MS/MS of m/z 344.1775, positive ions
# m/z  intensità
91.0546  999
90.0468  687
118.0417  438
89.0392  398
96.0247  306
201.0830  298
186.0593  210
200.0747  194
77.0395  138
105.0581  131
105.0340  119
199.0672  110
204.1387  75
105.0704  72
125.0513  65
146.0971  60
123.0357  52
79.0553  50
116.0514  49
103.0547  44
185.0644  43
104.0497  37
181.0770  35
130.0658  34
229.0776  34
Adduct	[M+H]+
Neutral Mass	343.1696
Candidate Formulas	C19H22FN3O2 (+1.8 ppm), C14H22F5N3O (+5.6 ppm), C14H31ClNO4P (+6.7 ppm), C15H28ClF2NO3 (-6.9 ppm), C17H30NO2PS (-9.5 ppm); 44 CHNOPSFCl formulas within 10 ppm
Formula	C19H22FN3O2
Fragments	201.0830 C12H10FN2+, 96.0247 C5H3FN+, 91.0546 C7H7+
Diagnostic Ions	105.0340 = benzoyl, 91.0546 = benzyl/tropylium
Smiles	c1nc(NCc2ccc(C(=O)N3CC(C)OC(C)C3)cc2)ccc1F
Instrument	Bruker timsTOF Pro 2
Collision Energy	60 eV
Ccs	190.2
